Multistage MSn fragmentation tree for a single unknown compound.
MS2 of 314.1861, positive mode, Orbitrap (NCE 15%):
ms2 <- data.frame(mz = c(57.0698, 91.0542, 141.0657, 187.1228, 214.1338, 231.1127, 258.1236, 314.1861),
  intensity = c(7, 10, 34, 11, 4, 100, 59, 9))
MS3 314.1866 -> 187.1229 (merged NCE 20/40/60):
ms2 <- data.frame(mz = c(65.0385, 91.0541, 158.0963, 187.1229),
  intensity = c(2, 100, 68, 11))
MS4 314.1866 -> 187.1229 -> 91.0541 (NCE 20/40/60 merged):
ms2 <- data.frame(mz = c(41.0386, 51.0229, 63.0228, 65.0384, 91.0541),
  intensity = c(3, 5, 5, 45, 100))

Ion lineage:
C18H24N3O2+ -(C6H9NO2)-> C12H15N2+ -(C5H8N2)-> C7H7+
1. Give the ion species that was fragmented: [M+H]+
2. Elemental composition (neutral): C18H23N3O2
3. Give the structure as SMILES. CC(C)(C)OC(=O)N1CC2CC1C(C#N)N2Cc1ccccc1
